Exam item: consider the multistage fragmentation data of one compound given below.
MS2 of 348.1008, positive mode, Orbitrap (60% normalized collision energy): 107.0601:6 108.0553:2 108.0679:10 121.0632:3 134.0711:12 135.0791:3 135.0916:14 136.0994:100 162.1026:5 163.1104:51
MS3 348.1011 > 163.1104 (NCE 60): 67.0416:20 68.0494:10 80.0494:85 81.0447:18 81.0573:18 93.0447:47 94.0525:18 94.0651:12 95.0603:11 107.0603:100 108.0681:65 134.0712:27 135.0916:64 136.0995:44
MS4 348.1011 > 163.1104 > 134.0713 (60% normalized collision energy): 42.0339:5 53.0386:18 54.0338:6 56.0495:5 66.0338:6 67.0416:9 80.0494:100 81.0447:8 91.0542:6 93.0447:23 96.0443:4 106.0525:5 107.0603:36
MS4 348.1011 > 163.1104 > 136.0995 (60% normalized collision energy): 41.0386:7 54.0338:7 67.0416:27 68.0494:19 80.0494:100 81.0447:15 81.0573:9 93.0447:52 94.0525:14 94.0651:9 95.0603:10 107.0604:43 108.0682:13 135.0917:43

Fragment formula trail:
C16H18N3O4S+ -(C7H5O4S)-> C9H13N3+ -(C2H5)-> C7H8N3+
C16H18N3O4S+ -(C7H5O4S)-> C9H13N3+ -(CHN)-> C8H12N2+
ADDUCT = [M+H]+
FORMULA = C16H17N3O4S
SMILES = O=S(=O)(Nc1ccc(N2CCCC2)nc1)c1cccc2c1OCO2
